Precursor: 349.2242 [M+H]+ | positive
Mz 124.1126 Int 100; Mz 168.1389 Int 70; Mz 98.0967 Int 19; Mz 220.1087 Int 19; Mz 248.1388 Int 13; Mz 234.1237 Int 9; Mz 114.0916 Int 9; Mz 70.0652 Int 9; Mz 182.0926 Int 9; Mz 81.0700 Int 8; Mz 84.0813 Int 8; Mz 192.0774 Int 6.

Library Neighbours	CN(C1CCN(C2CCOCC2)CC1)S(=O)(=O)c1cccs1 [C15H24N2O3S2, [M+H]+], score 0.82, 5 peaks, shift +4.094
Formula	C18H28N4O3
Smiles	CCOC(=O)c1cnc(NC2CCN(C3CCOCC3)CC2)nc1C
Instrument	Bruker timsTOF Pro 2
Collision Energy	40 eV
Ccs	186.1
